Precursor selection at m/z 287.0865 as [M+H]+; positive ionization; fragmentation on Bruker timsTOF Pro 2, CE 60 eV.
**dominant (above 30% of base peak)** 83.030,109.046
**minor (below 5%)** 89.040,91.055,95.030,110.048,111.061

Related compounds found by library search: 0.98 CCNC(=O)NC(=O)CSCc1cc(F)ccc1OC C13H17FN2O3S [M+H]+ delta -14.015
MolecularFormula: C12H15FN2O3S
Major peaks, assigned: 109.046 C7H6F+; 83.030 C5H4F+
Notable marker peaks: 109.046 = fluorobenzyl
Present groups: amide, imide, methoxy, urea, thioether, benzene ring, aryl fluoride
Translate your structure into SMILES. CNC(=O)NC(=O)CSCc1cc(F)ccc1OC
